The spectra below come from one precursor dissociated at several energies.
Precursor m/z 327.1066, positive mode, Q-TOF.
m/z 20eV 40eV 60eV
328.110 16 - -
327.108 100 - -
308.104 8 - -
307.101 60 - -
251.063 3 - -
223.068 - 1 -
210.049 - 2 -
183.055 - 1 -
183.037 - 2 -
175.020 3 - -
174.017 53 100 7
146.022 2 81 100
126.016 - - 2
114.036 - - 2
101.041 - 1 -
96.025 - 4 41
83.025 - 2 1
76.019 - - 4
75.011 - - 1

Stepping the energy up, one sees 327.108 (C14H14F3N4O2+) lose its lead to 146.022 (C6H3F3N+).
{"adduct": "[M+H]+", "fragments": "307.101 C14H13F2N4O2+; 174.017 C7H3F3NO+; 146.022 C6H3F3N+", "formula": "C14H13F3N4O2", "smiles": "Cc1noc(C2CCN(C(=O)c3cccnc3C(F)(F)F)C2)n1"}
